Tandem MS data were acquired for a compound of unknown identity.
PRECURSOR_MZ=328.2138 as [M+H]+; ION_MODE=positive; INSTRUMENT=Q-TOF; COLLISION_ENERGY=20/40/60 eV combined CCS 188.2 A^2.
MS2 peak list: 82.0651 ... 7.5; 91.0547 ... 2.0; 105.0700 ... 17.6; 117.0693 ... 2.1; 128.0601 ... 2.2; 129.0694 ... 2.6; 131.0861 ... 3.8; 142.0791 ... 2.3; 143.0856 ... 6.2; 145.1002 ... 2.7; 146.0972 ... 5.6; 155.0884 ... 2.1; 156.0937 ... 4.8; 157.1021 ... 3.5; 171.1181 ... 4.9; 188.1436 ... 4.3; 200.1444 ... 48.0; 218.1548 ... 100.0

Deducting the [M+H]+ adduct from the precursor gives 328.2138 - 1.0073 = 327.2065 Da.
Mass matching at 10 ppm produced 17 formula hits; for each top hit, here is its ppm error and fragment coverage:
C15H26FN5O2 -1.6 ppm, 73%
C18H25N5O +1.9 ppm, 98%
C11H30N5O4P +9.1 ppm, 73%
Record: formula C18H25N5O; mass accuracy +1.9 ppm; RDBE 9; chosen by fragment support.
How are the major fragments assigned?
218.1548 C14H20NO+, loss of C4H6N4
200.1444 C14H18N+, loss of C4H8N4O
143.0856 C11H11+, loss of C7H15N5O
105.0700 C8H9+, loss of C10H17N5O
82.0651 C5H8N+, loss of C13H18N4O
Which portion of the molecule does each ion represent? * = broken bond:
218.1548 *CN1CCC(O)(Cc2cccc(C)c2)CC1
200.1444 *CN1CCC(*)(Cc2cccc(C)c2)CC1
105.0700 *Cc1cccc(C)c1
Confirmed: c1c(C)cccc1CC1(O)CCN(Cc2nnnn2C2CC2)CC1 (C18H25N5O).
